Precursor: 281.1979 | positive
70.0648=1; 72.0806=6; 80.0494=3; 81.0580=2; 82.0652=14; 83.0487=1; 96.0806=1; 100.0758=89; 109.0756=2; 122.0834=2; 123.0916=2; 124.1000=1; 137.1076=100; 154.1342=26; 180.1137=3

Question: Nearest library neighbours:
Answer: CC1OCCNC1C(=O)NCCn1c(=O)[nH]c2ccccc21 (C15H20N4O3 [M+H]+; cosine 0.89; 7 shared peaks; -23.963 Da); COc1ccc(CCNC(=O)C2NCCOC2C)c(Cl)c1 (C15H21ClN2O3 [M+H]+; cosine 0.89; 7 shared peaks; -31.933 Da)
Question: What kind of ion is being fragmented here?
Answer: [M+H]+
Question: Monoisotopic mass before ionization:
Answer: 280.1899
Question: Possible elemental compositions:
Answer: C11H25FN4O3 (-1.6 ppm), C14H24N4O2 (+2.5 ppm), C11H28N4O2S (-9.5 ppm); 7 CHNOPSFCl formulas within 10 ppm
Question: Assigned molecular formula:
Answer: C14H24N4O2
Question: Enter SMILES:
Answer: Cc1nn(C)c(C)c1CCNC(=O)C1NCCOC1C
Question: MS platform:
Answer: Bruker timsTOF Pro 2
Question: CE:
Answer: 40 eV
Question: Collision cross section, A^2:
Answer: 159.0
